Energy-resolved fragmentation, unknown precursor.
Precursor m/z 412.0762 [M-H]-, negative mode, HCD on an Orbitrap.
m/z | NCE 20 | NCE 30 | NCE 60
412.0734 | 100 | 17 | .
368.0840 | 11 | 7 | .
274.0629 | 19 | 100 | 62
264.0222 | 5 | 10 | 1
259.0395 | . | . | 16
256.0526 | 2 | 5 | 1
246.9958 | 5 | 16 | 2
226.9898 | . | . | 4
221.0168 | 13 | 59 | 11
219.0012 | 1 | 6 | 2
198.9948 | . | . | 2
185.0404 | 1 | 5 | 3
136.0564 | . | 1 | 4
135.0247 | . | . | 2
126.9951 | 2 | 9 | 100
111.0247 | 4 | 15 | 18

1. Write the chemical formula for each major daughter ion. 274.0629 C15H13ClNO2-, 126.9951 C6H4ClO-, 111.0247 C6H4FO-
2. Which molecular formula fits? C22H17ClFNO4
3. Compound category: Benzoic acids and derivatives
4. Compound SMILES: CC(NC(=O)c1cc(Cl)ccc1Oc1ccc(F)cc1)c1ccc(C(=O)O)cc1
